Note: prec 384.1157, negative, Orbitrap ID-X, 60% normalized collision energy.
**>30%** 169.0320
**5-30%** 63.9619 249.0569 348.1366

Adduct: [M+Cl]-
Candidate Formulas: C17H23N3O3S (+0.8 ppm), C14H27ClF3NOS (+2.6 ppm), C11H26Cl2FN5O2 (+4.4 ppm); 32 CHNOPSFCl formulas within 5 ppm
Formula: C17H23N3O3S
Fragments: 63.9619 O2S-
Smiles: c1cc(C)cc(S(=O)(=O)Nc2cnn(CC3CCOCC3)c2)c1C
